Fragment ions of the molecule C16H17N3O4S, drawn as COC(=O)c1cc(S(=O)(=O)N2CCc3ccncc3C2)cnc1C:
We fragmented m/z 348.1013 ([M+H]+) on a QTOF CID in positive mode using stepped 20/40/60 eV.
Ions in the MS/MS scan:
over 30%: 348.1017 133.0768
5 to 30%: 119.0614 107.0736 106.0661
up to 5%: 122.0608
